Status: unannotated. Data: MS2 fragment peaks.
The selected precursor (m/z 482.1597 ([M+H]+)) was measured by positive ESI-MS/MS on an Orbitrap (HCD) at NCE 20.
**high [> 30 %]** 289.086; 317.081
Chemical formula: C29H23NO6. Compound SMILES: Cc1c(CC(=O)NC(Cc2ccccc2)C(=O)O)c(=O)oc2cc3occ(-c4ccccc4)c3cc12. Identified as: EiM07-29223.
